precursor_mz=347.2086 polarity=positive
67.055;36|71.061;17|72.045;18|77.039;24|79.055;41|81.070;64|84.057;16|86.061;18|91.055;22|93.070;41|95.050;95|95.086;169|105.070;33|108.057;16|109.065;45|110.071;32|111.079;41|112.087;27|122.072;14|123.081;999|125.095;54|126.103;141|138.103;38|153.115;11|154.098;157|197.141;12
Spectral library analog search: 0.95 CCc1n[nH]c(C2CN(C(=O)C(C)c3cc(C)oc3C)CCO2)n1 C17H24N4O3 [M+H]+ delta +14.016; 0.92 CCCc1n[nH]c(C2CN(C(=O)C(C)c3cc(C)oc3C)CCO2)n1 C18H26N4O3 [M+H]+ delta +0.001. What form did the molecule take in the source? [M+H]+. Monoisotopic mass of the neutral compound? 346.2005. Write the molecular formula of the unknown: C18H26N4O3. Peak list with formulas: 154.098 C7H12N3O+, 126.103 C6H12N3+, 123.081 C8H11O+, 95.086 C7H11+, 95.050 C6H7O+. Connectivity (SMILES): Cc1cc(C(C)C(=O)N2CCOC(c3nc(C(C)C)n[nH]3)C2)c(C)o1. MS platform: Bruker timsTOF Pro 2. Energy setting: 60 eV. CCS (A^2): 182.0.
